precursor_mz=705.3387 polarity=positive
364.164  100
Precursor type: [2M+Na]+. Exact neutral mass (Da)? 341.1739. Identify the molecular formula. C19H23N3O3. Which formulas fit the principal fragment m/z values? 364.164 C19H23N3NaO3+. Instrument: Bruker timsTOF Pro 2. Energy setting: 60 eV. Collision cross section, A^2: 262.4.
